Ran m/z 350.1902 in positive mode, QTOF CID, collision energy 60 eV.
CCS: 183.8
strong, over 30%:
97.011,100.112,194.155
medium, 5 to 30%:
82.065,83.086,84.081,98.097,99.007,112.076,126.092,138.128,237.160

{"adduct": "[M+H]+", "diagnostic_ions": "84.081 = tetrahydropyridinium (piperidine type)", "formula": "C18H27N3O2S", "groups": "amide; urea; piperidine; thiophene", "name": "4-(4-methylpiperidine-1-carbonyl)-N-[(thiophen-3-yl)methyl]piperidine-1-carboxamide", "smiles": "CC1CCN(C(=O)C2CCN(C(=O)NCc3ccsc3)CC2)CC1"}
